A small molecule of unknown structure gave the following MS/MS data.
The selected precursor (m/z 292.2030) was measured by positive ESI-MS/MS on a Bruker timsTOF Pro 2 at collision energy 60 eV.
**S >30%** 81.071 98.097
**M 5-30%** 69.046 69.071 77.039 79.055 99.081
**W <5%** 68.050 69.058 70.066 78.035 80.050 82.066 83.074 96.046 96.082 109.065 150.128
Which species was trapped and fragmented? [M+H]+. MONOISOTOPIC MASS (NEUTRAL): 291.1947. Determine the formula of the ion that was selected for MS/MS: C16H26N3O2+. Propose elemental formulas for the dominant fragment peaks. 99.081 C6H11O+; 98.097 C6H12N+; 81.071 C6H9+; 79.055 C6H7+; 77.039 C6H5+; 70.066 C4H8N+; 69.071 C5H9+; 69.046 C3H5N2+. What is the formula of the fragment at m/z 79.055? C6H7+. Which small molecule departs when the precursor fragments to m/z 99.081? C10H15N3O. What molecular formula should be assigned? C16H25N3O2. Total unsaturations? 6. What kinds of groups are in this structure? amide; alcohol; piperidine; imidazole. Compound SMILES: CC1CCN(C(=O)C2(O)CCCCC2)CC1n1ccnc1. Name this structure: 1-[3-(1H-imidazol-1-yl)-4-methylpiperidine-1-carbonyl]cyclohexan-1-ol.
